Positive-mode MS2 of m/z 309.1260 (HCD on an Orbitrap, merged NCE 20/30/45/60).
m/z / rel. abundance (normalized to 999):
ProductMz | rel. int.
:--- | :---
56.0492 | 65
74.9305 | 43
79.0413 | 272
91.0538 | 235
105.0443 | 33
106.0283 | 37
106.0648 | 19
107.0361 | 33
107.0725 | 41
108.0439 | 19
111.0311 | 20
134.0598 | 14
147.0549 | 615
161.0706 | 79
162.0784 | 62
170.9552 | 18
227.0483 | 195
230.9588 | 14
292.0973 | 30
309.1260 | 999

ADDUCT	[M+H]+
PRECURSOR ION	C15H21N2O3S+
FORMULA	C15H20N2O3S
RDBE	7
GROUPS	amide, pyridine
SMILES	O=C(c1cccnc1)N1CC(S(=O)(=O)C2CCCCC2)C1
